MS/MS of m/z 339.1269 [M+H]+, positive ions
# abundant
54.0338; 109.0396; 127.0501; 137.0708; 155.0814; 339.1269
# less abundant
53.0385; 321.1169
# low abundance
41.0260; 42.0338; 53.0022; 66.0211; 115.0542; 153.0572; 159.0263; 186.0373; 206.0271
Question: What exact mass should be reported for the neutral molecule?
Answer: 338.1201
Question: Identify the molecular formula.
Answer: C18H18N4OS
Question: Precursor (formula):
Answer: C18H19N4OS+
Question: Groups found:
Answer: amide; benzene ring; pyrazole; thiazole
Question: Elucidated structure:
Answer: CCn1nc(C(=O)Nc2nc3c(s2)CCc2ccccc2-3)cc1C
Question: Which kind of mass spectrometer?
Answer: Orbitrap ID-X, MSn scans merged into one pseudo-MS2
Question: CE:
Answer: NCE 20/30/40/45/60 merged
